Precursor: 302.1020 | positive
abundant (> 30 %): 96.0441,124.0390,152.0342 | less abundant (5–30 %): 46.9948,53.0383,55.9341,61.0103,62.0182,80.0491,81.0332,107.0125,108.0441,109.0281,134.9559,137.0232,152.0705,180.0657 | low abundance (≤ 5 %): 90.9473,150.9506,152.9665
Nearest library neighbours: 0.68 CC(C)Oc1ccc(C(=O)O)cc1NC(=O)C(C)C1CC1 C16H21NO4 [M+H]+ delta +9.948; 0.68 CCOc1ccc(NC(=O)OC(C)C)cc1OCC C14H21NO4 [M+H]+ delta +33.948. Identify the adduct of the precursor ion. [M+H]+. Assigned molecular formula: C16H15NO5. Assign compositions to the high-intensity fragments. 152.0342 C7H6NO3+, 124.0390 C6H6NO2+, 108.0441 C6H6NO+. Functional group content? ester; aniline nitrogen; benzene ring. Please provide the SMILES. CCOC(=O)c1ccc(Oc2ccc3c(c2)OCO3)c(N)c1. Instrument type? Orbitrap ID-X. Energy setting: NCE 60.
